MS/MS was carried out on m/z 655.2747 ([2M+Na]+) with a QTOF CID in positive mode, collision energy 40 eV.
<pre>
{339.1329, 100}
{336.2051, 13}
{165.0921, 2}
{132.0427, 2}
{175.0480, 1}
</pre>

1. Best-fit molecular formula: C17H20N2O4
2. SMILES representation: c1c(C(=O)NC(C)c2cc(OC)ccc2OC)noc1C1CC1
3. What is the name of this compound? 5-cyclopropyl-N-[1-(2,5-dimethoxyphenyl)ethyl]-1,2-oxazole-3-carboxamide
